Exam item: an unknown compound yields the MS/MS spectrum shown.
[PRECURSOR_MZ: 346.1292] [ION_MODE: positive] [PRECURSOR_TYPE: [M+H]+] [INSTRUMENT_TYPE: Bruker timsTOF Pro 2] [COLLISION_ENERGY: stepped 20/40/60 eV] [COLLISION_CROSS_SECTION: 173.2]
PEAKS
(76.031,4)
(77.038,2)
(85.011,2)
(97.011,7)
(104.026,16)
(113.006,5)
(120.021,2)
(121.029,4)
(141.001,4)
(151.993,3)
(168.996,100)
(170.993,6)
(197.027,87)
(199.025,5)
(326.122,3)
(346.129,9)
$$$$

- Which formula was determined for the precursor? C16H22F2NO3S+
- The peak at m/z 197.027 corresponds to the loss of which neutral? C7H13F2N
- So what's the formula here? C16H21F2NO3S
- In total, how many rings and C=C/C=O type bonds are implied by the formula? 6
- Deduced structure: CCS(=O)(=O)c1ccccc1C(=O)N(C)C1CCC(F)(F)CC1
- Compound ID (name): N-(4,4-difluorocyclohexyl)-2-(ethanesulfonyl)-N-methylbenzamide
